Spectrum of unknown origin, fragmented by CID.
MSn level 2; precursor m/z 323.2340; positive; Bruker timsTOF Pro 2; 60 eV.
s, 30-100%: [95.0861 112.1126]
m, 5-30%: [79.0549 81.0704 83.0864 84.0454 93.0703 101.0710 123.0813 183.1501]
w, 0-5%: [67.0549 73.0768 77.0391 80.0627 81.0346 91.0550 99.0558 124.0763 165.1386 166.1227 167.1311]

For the [M+H]+ case the neutral comes to 323.2340 - 1.0073 = 322.2267 Da.
Only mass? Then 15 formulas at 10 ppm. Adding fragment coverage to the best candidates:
C18H30N2O3 +3.4 ppm, 94%
C16H27FN6 -4.3 ppm, 84%
C12H31N6O2P +6.6 ppm, 81%
C11H27FN8O2 +8.1 ppm, 81%
The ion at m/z 183.1501 discriminates the candidates: C18H30N2O3 gives C10H19N2O+, while C16H27FN6 offers no subformula.
Consensus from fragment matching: C18H30N2O3 (+3.4 ppm error, RDBE 5).
Major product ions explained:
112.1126 C7H14N+, loss of C11H17NO3
95.0861 C7H11+, loss of C11H20N2O3
93.0703 C7H9+, loss of C11H22N2O3
84.0454 C4H6NO+, loss of C14H25NO2
83.0864 C6H11+, loss of C12H20N2O3
Structure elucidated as C1(NC(=O)CC2(O)CCCCC2)CCN(C2CCCCC2)C1=O; its formula is C18H30N2O3.
